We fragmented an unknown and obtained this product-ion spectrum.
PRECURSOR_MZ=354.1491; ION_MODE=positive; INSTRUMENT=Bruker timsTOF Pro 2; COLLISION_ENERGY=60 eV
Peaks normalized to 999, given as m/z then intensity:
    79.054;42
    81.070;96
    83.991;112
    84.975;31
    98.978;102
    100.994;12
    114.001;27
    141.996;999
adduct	[M+H]+
formula	C16H23N3O4S
groups	amide; alcohol; methoxy
smiles	COc1cc(C(=O)NC2CC(NC(=O)C3CCCCC3O)C2)sn1
